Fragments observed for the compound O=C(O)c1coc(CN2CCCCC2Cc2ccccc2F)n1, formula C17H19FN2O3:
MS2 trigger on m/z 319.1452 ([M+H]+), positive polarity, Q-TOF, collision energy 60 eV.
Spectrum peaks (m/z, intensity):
83.0293 (6), 84.0803 (21), 96.0790 (4), 103.0553 (4), 109.0453 (100), 115.0549 (5), 129.0686 (2), 133.0442 (5), 135.0605 (21), 206.1328 (2)
CCS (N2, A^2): 168.7
